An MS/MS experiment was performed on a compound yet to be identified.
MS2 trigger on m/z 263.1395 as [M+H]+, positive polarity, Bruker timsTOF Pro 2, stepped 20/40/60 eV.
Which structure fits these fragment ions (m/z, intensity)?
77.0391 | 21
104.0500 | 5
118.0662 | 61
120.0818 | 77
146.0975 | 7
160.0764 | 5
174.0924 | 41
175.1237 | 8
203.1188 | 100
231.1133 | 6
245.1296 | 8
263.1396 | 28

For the [M+H]+ case the neutral comes to 263.1395 - 1.0073 = 262.1322 Da.
There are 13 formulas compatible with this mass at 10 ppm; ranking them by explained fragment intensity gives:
C14H18N2O3 +1.8 ppm, 100%
C7H15FN8O2 +7.7 ppm, 99%
C12H15FN6 -7.6 ppm, 82%
C8H19N6O2P +5.8 ppm, 81%
Highest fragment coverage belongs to C14H18N2O3, which deviates by +1.8 ppm and has RDBE 7.
Fragment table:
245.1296 C14H17N2O2+, loss of water (H2O)
203.1188 C12H15N2O+, loss of C2H4O2
175.1237 C11H15N2+, loss of C3H4O3
174.0924 C11H12NO+, loss of C3H7NO2
120.0818 C8H10N+, loss of C6H9NO3
118.0662 C8H8N+, loss of C6H11NO3
77.0391 C6H5+, loss of C8H14N2O3; phenyl
Rough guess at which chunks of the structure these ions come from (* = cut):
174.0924 *C1CC(C)N(c2ccccc2)C1=O
120.0818 *C(C)N(*)c1ccccc1
118.0662 *C(C)N(*)c1ccccc1
77.0391 *c1ccccc1
The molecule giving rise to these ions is C1C(NC(=O)COC)C(=O)N(c2ccccc2)C1C (C14H18N2O3).
